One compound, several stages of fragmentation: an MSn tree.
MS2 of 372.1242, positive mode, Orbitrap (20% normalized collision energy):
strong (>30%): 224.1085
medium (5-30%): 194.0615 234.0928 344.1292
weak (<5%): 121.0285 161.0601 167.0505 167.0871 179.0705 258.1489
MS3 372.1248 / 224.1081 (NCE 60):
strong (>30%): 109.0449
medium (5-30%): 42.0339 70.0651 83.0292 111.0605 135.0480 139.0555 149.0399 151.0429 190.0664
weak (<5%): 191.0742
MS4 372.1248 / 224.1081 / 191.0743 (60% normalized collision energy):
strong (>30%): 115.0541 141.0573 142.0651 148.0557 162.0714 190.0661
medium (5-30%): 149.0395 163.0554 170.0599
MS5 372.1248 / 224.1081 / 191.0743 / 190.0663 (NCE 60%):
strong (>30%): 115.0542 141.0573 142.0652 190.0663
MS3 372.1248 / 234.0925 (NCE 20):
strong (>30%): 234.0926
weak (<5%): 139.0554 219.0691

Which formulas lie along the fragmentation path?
C20H19FNO5+, minus C8H4O3 gives C12H15FNO2+, minus CH5O gives C11H10FNO+, minus H gives C11H9FNO+
C20H19FNO5+, minus C7H6O3 gives C13H13FNO2+
adduct: [M+H]+
formula: C20H18FNO5
smiles: CCC1Oc2ccccc2C(=O)N(CC(=O)c2cc(F)ccc2OC)C1=O
